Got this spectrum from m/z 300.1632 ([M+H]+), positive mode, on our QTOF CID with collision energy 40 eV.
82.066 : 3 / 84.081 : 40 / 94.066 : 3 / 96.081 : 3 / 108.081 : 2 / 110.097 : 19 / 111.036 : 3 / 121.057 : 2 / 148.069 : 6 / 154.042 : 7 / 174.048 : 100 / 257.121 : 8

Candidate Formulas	C13H19F2N5O (+0.5 ppm), C8H25N7OS2 (-0.9 ppm), C15H23ClFN3 (-1.8 ppm), C12H26FNO4S (-2.5 ppm), C11H25NO8 (-7.0 ppm); 21 CHNOPSFCl formulas within 10 ppm
Formula	C13H19F2N5O
Fragments	257.121 C11H15F2N4O+; 174.048 C6H6F2N3O+; 154.042 C6H5FN3O+; 110.097 C7H12N+; 84.081 C5H10N+
Smiles	CN1CC=C(CNC(=O)Nc2cnn(CC(F)F)c2)CC1
